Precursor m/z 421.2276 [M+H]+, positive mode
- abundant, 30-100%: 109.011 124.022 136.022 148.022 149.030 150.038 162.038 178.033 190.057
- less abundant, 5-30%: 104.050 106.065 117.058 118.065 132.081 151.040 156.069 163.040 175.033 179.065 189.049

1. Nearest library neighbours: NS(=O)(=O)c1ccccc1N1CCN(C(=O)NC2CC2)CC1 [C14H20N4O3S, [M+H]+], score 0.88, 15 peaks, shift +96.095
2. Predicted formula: C21H32N4O3S
3. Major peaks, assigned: 162.038 C9H8NS+; 150.038 C8H8NS+; 148.022 C8H6NS+; 136.022 C7H6NS+; 124.022 C6H6NS+
4. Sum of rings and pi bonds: 8
5. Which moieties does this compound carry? aniline nitrogen, sulfonamide, urea, benzene ring, piperazine
6. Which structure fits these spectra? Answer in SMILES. CNS(=O)(=O)c1ccccc1N1CCN(C(=O)NCCC2CC3CCC2C3)CC1
7. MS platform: Bruker timsTOF Pro 2
8. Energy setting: 60 eV
9. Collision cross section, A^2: 206.7
